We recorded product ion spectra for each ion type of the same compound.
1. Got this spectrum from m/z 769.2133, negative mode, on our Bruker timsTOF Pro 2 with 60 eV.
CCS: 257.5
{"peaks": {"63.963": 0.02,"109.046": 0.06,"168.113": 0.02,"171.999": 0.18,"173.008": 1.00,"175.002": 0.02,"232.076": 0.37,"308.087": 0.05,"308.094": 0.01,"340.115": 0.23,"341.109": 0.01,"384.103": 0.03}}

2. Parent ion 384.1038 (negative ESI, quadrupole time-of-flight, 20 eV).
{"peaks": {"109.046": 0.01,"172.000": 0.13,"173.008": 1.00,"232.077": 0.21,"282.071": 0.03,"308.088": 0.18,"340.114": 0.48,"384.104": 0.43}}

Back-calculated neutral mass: 385.1103 from 769.2133 as [2M-H]-, 385.1111 from 384.1038 as [M-H]-.
{"formula": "C16H20FN3O5S", "fragments": "from the [2M-H]- precursor, 173.008 C7H6FO2S-; 109.046 C7H6F-", "smiles": "c1(NS(=O)(=O)c2cc(F)c(C)c(C(=O)O)c2)c(C)nn(CCOC)c1C"}
